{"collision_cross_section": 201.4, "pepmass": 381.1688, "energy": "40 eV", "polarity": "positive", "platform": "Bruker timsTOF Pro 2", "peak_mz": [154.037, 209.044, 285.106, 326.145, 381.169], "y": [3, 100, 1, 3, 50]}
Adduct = [M+Na]+
Candidate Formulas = C22H22N4O (+0.6 ppm), C13H31ClN4O3S (-2.7 ppm), C11H28ClFN8S (-9.6 ppm); 60 CHNOPSFCl formulas within 10 ppm
Formula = C22H22N4O
Smiles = O=C(c1nnc2ccccc2n1)N1CC2(CCCCC2)C1c1ccccc1
